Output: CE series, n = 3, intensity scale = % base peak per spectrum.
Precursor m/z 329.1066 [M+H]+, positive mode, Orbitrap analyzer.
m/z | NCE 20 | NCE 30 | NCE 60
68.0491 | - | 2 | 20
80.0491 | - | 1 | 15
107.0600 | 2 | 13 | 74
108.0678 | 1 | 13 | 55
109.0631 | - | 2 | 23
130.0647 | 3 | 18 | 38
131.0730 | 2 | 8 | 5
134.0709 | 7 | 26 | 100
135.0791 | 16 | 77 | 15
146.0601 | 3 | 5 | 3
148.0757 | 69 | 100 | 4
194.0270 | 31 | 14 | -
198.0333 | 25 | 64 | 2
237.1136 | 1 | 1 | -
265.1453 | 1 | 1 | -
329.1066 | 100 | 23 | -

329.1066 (C16H17N4O2S+) is most intense at low collision energy but is overtaken by 134.0709 (C7H8N3+) at high collision energy.
Formula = C16H16N4O2S
Smiles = Cn1ccc2cccc(S(=O)(=O)Nc3cnc(C4CC4)nc3)c21
